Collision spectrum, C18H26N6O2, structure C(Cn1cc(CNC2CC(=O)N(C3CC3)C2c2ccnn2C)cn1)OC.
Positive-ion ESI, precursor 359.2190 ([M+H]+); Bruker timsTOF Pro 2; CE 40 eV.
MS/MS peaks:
- (81.0452,16) <C4H5N2+>
- (95.0608,6) <C5H7N2+>
- (107.0607,3) <C6H7N2+>
- (109.0765,4) <C6H9N2+>
- (127.0869,3) <C6H11N2O+>
- (134.0720,7) <C7H8N3+>
- (139.0873,100) <C7H11N2O+>
- (176.0826,2) <C9H10N3O+>
- (233.1399,3) <C12H17N4O+>
- (241.1091,5) <C13H13N4O+>
- (260.1516,12) <C13H18N5O+>
Ion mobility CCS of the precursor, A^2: 180.3
